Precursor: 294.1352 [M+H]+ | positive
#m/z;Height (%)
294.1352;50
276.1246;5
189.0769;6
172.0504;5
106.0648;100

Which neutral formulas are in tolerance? C8H17ClFN9 (-0.1 ppm), C16H15N5O (+0.9 ppm), C8H16F5N5O (+1.4 ppm), C16H23NS2 (+2.5 ppm); 10 CHNOPSFCl formulas within 5 ppm. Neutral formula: C16H15N5O. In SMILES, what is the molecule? CC(NC(=O)c1cnn(-c2ccccc2)n1)c1ccccn1. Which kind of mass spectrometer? Orbitrap ID-X. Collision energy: NCE 20%.
